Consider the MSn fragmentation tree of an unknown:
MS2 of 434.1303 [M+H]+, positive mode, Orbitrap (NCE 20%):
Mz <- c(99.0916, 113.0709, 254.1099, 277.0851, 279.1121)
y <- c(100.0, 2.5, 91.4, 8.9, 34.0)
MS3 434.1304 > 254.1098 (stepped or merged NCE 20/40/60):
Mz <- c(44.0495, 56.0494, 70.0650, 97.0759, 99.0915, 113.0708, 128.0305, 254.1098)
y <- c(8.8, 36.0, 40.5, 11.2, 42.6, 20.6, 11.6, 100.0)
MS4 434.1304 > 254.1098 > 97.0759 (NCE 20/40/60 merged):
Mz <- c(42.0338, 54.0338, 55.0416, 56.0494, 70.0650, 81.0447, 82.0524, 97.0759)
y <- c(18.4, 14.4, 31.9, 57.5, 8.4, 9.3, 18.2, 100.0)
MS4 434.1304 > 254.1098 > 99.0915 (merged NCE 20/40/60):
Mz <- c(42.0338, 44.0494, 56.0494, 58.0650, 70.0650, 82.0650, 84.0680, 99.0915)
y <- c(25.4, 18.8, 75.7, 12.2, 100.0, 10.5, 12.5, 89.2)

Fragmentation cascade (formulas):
C19H19ClF2N7O+ -(C7H5ClN4)-> C12H14F2N3O+ -(C7H5F2NO)-> C5H9N2+
C19H19ClF2N7O+ -(C7H5ClN4)-> C12H14F2N3O+ -(C7H3F2NO)-> C5H11N2+
- Deduce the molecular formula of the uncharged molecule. C19H18ClF2N7O
- Structure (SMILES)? O=C(Nc1c(F)cccc1F)N1CCN(Cc2nnnn2-c2ccc(Cl)cc2)CC1
